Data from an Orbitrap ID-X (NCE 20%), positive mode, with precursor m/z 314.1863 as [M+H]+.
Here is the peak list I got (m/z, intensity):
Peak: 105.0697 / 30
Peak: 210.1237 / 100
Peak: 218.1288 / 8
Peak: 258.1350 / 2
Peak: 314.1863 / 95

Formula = C18H23N3O2
Precursor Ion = C18H24N3O2+
Smiles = COCc1cc(=O)n(Cc2ccccc2C)c(N2CCCC2)n1
